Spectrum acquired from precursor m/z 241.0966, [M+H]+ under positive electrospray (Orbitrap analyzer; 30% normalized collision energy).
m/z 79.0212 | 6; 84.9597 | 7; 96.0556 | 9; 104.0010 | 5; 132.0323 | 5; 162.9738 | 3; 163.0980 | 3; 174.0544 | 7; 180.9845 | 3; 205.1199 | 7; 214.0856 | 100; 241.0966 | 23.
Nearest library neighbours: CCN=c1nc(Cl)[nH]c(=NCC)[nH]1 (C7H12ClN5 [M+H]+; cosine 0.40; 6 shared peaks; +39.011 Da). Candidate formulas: C6H16N4O4S (+0.4 ppm), C9H13ClN6 (+1.3 ppm), C14H12N2O2 (-2.3 ppm), C7H9FN8O (+4.1 ppm); 7 CHNOPSFCl formulas within 5 ppm. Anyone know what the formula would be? C9H13ClN6. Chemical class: Aminotriazines. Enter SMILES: CCNc1nc(Cl)nc(NC(C)(C)C#N)n1. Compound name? Cyanazine.
